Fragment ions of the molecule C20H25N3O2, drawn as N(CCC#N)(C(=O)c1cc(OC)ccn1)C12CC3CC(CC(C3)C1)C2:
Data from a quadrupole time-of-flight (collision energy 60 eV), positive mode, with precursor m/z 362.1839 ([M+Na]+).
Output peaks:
#m/z	相対強度	帰属
67.053	7
77.038	33
79.055	60	C6H7+
81.070	14	C6H9+
93.070	53	C7H9+
106.064	6
107.085	52	C8H11+
135.118	100	C10H15+
Collision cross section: 187.6
